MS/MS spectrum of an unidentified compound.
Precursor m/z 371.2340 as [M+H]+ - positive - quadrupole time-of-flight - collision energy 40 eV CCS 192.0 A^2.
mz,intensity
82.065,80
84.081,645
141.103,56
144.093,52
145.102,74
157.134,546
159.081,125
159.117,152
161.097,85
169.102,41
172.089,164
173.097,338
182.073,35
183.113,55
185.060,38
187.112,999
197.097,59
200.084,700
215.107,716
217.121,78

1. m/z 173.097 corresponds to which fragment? C12H13O+
2. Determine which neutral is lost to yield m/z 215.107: C8H16N2O
3. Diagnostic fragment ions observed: 84.081 = tetrahydropyridinium (piperidine type)
4. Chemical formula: C22H30N2O3
5. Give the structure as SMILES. CC(=O)N(C)C1CCN(C(=O)C2CC23CCOc2cc(C)c(C)cc23)CC1
